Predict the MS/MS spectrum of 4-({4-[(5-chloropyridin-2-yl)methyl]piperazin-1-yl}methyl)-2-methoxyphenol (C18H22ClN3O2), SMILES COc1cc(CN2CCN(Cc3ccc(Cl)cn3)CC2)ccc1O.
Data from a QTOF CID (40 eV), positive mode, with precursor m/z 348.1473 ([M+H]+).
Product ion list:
<peaks>
94.042 | 4
99.092 | 2
122.037 | 10
137.060 | 100
169.053 | 4
212.096 | 12
</peaks>
CCS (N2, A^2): 190.0
